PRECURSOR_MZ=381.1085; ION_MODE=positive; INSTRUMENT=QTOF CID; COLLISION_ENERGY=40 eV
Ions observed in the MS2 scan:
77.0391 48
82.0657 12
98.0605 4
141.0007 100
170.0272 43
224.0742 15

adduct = [M+H]+
neutral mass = 380.1006
fragments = 224.0742 C11H14NO2S+; 170.0272 C7H8NO2S+; 141.0007 C6H5O2S+; 82.0657 C5H8N+; 77.0391 C6H5+
diagnostic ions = 77.0391 = phenyl
formula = C18H18F2N2O3S
rdbe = 10
groups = amide, sulfonamide, benzene ring, piperidine, aryl fluoride
smiles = O=C(Nc1ccc(F)c(F)c1)C1CCN(S(=O)(=O)c2ccccc2)CC1
